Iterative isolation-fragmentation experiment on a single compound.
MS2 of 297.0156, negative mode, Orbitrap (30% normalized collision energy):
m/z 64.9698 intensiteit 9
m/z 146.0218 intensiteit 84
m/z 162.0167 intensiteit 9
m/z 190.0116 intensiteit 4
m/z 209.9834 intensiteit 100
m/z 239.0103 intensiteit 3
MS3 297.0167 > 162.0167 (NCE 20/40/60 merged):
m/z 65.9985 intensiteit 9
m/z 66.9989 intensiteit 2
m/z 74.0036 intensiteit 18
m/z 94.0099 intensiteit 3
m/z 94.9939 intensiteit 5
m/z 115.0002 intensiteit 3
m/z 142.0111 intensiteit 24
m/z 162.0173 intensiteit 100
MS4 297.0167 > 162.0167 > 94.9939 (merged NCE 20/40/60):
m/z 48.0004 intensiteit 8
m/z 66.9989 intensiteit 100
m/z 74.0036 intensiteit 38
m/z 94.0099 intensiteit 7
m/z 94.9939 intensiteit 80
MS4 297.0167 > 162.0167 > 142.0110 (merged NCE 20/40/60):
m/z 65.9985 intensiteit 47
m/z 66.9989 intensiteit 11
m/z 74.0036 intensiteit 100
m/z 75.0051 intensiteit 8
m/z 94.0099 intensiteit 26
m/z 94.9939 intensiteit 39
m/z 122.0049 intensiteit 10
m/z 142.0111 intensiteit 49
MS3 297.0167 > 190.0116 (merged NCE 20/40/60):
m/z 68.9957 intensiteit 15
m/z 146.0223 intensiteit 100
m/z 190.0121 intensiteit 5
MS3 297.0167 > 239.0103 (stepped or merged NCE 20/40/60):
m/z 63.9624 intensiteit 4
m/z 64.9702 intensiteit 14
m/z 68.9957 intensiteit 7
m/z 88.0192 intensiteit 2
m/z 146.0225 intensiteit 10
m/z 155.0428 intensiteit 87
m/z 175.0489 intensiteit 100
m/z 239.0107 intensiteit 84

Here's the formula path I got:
C9H8F3N2O4S- -(C2H2O2)-> C7H6F3N2O2S-
1. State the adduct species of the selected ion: [M-H]-
2. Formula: C9H9F3N2O4S
3. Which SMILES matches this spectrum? C(C(=O)O)N(C)S(=O)(=O)c1ccc(C(F)(F)F)nc1
